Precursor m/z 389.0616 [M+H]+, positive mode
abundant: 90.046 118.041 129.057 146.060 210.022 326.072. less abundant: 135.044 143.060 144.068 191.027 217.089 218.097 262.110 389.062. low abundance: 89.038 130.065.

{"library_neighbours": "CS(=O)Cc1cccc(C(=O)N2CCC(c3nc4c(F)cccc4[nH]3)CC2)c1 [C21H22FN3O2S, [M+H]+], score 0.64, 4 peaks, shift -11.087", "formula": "C18H16N2O4S2", "rdbe": "12", "smiles": "C[S+]([O-])Cc1cccc(C(=O)NS(=O)(=O)c2cccc3ncccc23)c1", "instrument": "Orbitrap ID-X, MSn scans merged into one pseudo-MS2", "collision_energy": "NCE 15/20/40/60 merged"}
